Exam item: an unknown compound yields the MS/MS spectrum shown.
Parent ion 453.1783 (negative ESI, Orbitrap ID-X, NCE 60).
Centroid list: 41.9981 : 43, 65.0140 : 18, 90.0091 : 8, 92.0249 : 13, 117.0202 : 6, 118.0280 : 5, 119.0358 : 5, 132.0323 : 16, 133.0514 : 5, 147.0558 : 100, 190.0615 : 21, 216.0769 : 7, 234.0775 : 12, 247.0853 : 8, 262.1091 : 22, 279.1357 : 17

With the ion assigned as [M-H]-, the free molecule has mass 453.1783 + 1.0073 = 454.1856.
Formula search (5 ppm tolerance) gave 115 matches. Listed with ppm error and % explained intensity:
C18H29F3N4O4S -1.3 ppm, 98%
C20H27FN4O7 -1.8 ppm, 95%
C24H22N8O2 -2.2 ppm, 100%
Since C24H22N8O2 explains more fragment intensity than any rival, it was chosen (-2.2 ppm, RDBE 18).
Formulas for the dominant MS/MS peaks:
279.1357 C15H15N6-, loss of C9H6N2O2
262.1091 C15H12N5-, loss of C9H9N3O2
234.0775 C13H8N5-, loss of C11H13N3O2
216.0769 C11H10N3O2-, loss of C13H11N5
190.0615 C9H8N3O2-, loss of C15H13N5
147.0558 C8H7N2O-, loss of C16H14N6O
41.9981 CNO-, loss of C23H21N7O; cyanate
Assigned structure Cn1c(=O)[nH]c2ccc(C(=O)NCCC3CN(c4ncnc5[nH]ncc45)c4ccccc43)cc21; molecular formula C24H22N8O2.
